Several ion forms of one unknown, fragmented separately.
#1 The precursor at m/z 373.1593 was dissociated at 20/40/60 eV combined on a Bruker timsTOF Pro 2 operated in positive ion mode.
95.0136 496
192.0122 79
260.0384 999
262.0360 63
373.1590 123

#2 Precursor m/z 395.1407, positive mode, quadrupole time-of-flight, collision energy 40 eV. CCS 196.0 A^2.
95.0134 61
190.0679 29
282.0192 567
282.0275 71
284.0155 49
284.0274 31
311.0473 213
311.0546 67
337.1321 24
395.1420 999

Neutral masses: 372.1520 from 373.1593 as [M+H]+, 372.1515 from 395.1407 as [M+Na]+.
Top-ranked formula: C20H24N2O3S
Interpreted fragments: from the [M+H]+ precursor, 260.0384 C13H10NO3S+, 192.0122 C9H6NO2S+, 95.0136 C5H3O2+
SMILES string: CC1(C)CN(C(=O)c2c(NC(=O)c3ccco3)sc3c2CCC3)C1(C)C
